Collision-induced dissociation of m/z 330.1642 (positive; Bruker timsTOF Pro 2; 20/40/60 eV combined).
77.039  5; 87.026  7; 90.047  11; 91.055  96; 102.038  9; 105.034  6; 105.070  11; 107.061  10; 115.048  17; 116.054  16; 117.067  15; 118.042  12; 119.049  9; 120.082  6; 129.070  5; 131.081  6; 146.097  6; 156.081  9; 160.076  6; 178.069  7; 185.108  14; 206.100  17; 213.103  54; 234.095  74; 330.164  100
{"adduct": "[M+H]+", "formula": "C18H23N3OS", "fragments": "234.095 C13H16NOS+, 213.103 C13H13N2O+, 206.100 C12H16NS+, 116.054 C5H10NS+, 91.055 C7H7+", "diagnostic_ions": "91.055 = benzyl/tropylium", "smiles": "Cc1cc(C)n(Cc2ccc(C(=O)N3CCCSCC3)cc2)n1"}
